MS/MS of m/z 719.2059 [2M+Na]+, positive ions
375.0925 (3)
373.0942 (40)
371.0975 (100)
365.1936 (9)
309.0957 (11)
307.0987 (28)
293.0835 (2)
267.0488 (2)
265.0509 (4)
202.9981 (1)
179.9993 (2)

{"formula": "C15H22ClFN2O2S", "smiles": "CC(C)C(NC(=O)NCC(C)S(C)=O)c1ccc(Cl)cc1F", "name": "1-[1-(4-chloro-2-fluorophenyl)-2-methylpropyl]-3-(2-methanesulfinylpropyl)urea", "instrument": "Bruker timsTOF Pro 2", "collision_energy": "20/40/60 eV combined", "ccs": "258.5"}
